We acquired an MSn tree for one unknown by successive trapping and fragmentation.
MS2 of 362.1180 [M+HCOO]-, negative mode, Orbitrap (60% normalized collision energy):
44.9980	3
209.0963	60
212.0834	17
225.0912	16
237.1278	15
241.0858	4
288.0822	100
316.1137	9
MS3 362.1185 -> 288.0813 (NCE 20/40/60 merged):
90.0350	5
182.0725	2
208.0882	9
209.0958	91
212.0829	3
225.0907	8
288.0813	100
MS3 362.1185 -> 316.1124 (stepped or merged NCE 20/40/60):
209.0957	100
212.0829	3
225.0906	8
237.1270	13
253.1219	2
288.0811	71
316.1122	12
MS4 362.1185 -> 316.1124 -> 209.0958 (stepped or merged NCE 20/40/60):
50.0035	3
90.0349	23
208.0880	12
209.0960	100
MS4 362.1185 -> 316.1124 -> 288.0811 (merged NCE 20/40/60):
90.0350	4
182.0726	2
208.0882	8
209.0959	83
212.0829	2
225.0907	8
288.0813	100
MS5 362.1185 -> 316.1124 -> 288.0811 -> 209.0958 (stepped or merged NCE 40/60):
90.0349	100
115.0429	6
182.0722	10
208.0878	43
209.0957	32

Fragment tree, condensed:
C17H20N3O4S- -(C3H6O2)-> C14H14N3O2S-
C17H20N3O4S- -(CH2O2)-> C16H18N3O2S- -(C3H7O2S)-> C13H11N3-
C17H20N3O4S- -(CH2O2)-> C16H18N3O2S- -(C2H4)-> C14H14N3O2S- -(CH3O2S)-> C13H11N3-
Assigned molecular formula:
C16H19N3O2S
Library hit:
6-cyclobutyl-N-(4-methanesulfonylphenyl)-2-methylpyrimidin-4-amine
Propose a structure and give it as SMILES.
n1c(C2CCC2)cc(Nc2ccc(S(C)(=O)=O)cc2)nc1C
